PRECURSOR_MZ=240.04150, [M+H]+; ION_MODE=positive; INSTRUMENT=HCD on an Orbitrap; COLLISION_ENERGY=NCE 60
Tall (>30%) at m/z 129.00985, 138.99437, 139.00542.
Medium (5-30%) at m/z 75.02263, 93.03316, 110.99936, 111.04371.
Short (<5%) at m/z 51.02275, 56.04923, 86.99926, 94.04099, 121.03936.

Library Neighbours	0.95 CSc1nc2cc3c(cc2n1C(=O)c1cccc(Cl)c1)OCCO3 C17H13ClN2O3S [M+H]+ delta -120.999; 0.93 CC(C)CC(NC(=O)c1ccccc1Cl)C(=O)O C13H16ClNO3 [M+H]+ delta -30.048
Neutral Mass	239.0349
Formula	C11H10ClNO3
Fragments	138.99437 C7H4ClO+, 110.99936 C6H4Cl+, 75.02263 C6H3+
Smiles	O=C(NC1(C(=O)O)CC1)c1ccccc1Cl
